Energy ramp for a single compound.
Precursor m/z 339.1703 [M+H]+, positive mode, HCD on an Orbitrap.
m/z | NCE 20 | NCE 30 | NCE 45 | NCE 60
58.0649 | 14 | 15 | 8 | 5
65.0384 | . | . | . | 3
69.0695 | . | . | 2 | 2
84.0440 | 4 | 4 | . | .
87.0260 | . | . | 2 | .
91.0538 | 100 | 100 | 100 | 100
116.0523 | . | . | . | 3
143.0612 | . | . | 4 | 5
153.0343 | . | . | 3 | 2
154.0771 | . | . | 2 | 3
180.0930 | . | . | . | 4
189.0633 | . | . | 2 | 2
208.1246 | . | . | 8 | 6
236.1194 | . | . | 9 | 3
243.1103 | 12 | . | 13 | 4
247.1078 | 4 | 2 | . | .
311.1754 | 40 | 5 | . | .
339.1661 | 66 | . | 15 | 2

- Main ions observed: 311.1754 C19H23N2O2+, 91.0538 C7H7+, 58.0649 C3H8N+
- Write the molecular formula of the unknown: C20H22N2O3
- Proposed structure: C1(=O)C(N(C)Cc2ccccc2)CC(=O)N1c1ccc(OCC)cc1
